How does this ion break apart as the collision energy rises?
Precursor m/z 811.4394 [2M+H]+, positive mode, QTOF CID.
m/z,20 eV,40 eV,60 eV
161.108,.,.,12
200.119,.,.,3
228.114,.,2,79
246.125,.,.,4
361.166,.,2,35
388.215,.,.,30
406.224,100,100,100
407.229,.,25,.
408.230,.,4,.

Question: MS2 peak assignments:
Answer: 406.224 C23H28N5O2+, 388.215 C23H26N5O+, 361.166 C21H21N4O2+, 228.114 C13H14N3O+, 161.108 C10H13N2+
Question: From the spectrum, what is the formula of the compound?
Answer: C23H27N5O2
Question: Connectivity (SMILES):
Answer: CCNC(=O)c1ccc(C)c(NC(=O)c2cc(C)nc3c2nc2n3CCCCC2)c1
